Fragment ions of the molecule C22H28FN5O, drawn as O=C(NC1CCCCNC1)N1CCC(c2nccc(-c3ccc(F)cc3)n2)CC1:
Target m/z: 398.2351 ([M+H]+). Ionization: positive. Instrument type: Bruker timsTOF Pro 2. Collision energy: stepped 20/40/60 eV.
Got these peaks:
**HIGH [above 30% of base peak]** 141.103 / 258.141
**MID [5-30%]** 98.097 / 241.114 / 256.125 / 398.236
**LOW [below 5%]** 212.076 / 213.082 / 215.098 / 225.083 / 226.090
